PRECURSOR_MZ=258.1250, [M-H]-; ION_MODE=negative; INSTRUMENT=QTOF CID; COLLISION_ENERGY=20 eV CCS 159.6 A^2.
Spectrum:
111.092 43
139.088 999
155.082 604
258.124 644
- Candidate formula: C14H17N3O2
- DBE: 8
- Detected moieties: amide, benzene ring
- Which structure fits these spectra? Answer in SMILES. CCC(CC)C(=O)Nc1nonc1-c1ccccc1
